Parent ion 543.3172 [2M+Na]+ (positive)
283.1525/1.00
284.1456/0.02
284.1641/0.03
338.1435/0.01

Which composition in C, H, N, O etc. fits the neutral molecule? C14H20N4O
What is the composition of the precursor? C28H40N8NaO2+
Fragmentation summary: 283.1525 C14H20N4NaO+
Which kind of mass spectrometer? Bruker timsTOF Pro 2
Which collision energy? 40 eV
CCS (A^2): 243.1
